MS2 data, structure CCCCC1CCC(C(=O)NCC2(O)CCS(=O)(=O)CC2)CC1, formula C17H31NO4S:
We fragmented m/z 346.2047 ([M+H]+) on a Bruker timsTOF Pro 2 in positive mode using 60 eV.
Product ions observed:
> (69.0709 3%)
> (77.0393 3%)
> (79.0553 15%)
> (81.0706 13%)
> (82.0656 3%)
> (83.0866 100%)
> (97.1020 30%)
> (99.0278 3%)
> (145.0322 4%)
> (162.0592 11%)
